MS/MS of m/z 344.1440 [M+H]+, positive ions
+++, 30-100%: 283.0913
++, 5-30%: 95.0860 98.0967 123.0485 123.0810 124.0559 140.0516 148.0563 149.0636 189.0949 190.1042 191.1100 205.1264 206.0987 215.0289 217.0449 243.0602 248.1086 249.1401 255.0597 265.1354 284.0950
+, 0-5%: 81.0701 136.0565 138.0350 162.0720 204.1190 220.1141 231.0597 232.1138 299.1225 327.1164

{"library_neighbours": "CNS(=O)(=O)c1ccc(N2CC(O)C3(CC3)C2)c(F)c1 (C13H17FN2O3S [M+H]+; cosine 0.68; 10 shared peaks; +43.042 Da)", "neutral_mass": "343.1366", "formula": "C15H22FN3O3S", "fragments": "283.0913 C13H16FN2O2S+, 249.1401 C14H18FN2O+, 217.0449 C8H10FN2O2S+", "smiles": "CNS(=O)(=O)c1ccc(N2CCCC(CC(N)=O)CC2)c(F)c1", "instrument": "Bruker timsTOF Pro 2", "collision_energy": "40 eV", "ccs": "181.1"}
